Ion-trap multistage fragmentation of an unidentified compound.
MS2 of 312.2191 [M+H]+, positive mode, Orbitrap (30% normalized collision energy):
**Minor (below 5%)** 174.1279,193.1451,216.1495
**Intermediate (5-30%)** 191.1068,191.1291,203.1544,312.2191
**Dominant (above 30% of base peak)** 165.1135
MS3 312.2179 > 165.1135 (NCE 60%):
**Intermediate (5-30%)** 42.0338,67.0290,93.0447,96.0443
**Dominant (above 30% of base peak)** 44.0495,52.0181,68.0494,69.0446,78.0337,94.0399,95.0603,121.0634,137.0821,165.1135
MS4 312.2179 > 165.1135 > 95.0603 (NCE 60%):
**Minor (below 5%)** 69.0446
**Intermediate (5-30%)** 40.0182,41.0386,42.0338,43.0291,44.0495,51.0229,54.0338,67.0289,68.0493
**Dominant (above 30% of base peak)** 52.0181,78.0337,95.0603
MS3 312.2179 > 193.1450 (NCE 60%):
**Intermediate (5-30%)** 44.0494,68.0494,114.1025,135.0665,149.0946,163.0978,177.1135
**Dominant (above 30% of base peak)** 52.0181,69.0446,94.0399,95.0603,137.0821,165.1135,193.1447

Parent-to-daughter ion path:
C18H26N5+ -(C10H13N)-> C8H13N4+ -(C3H6N2)-> C5H7N2+
C18H26N5+ -(C8H9N)-> C10H17N4+
{"formula": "C18H25N5", "smiles": "C(C)Nc1ccnc(N2CCN(CCc3ccccc3)CC2)n1", "name": "N-ethyl-2-[4-(2-phenylethyl)piperazin-1-yl]pyrimidin-4-amine"}
